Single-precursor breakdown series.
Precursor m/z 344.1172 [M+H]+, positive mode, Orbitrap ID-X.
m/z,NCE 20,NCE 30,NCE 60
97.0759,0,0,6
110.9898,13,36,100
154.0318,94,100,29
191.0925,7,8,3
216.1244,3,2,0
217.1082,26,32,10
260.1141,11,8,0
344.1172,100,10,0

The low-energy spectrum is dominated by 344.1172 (C16H18N5O2S+), the high-energy spectrum by 110.9898 (C5H3OS+).
Which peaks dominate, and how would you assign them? 260.1141 C12H14N5O2+, 217.1082 C11H13N4O+, 154.0318 C7H8NOS+, 110.9898 C5H3OS+. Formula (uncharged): C16H17N5O2S. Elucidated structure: C(=O)(NCCn1nc(-n2nc(C)cc2C)ccc1=O)c1cccs1.
